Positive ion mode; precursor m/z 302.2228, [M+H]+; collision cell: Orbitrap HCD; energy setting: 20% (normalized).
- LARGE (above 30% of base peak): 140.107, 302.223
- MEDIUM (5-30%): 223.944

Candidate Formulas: C18H27N3O (+0.4 ppm), C15H28FN3O2 (-3.4 ppm), C13H27F4N3 (+4.7 ppm); 4 CHNOPSFCl formulas within 5 ppm
Formula: C18H27N3O
Fragments: 140.107 C8H14NO+
Smiles: O=C(NCCN1CCN(c2ccccc2)CC1)C1CCCC1
